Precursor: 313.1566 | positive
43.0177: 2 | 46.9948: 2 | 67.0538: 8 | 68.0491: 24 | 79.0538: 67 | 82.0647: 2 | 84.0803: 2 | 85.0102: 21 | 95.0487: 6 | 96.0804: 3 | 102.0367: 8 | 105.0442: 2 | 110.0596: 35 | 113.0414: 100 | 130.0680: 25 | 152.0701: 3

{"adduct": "[M+H]+", "neutral_mass": "312.1508", "formula": "C15H24N2O3S", "precursor_ion": "C15H25N2O3S+", "fragments": "113.0414 C6H9S+, 110.0596 C6H8NO+, 79.0538 C6H7+", "smiles": "COC1(CNC(=O)CCc2c(C)noc2C)CCSCC1", "name": "3-(3,5-Dimethyl-1,2-oxazol-4-yl)-N-[(4-methoxythian-4-yl)methyl]propanamide", "instrument": "Orbitrap ID-X", "collision_energy": "NCE 60"}
